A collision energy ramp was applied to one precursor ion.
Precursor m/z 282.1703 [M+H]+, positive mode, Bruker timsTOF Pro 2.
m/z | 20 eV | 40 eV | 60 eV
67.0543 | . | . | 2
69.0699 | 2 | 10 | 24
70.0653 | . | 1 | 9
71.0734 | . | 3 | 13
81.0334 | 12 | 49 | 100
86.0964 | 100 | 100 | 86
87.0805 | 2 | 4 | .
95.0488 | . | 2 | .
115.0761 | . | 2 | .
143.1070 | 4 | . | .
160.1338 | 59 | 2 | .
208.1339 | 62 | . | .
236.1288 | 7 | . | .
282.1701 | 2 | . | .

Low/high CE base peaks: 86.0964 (C5H12N+) / 81.0334 (C5H5O+).
Fragments	208.1339 C12H18NO2+, 160.1338 C8H18NO2+, 86.0964 C5H12N+, 81.0334 C5H5O+, 71.0734 C4H9N+, 69.0699 C5H9+
Formula	C15H23NO4
Smiles	CCOC(=O)C(C)(NC(=O)CCc1ccco1)C(C)C
